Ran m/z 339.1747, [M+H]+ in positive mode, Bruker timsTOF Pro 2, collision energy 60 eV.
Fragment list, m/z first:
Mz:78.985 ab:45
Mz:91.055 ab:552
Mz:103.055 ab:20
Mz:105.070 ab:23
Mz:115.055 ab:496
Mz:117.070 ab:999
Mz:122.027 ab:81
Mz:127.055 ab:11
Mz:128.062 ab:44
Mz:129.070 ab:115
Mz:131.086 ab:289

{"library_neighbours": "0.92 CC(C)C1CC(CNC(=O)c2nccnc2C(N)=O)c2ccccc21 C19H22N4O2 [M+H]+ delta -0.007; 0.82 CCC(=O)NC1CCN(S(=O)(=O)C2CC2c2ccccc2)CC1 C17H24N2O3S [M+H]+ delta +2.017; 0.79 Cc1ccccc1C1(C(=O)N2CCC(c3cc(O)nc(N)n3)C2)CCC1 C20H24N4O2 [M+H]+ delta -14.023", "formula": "C17H26N2O3S", "fragments": "117.070 C9H9+; 115.055 C9H7+; 91.055 C7H7+", "diagnostic_ions": "91.055 = benzyl/tropylium", "smiles": "CC(C)C1CC(CNC(=O)CN(C)S(C)(=O)=O)c2ccccc21"}
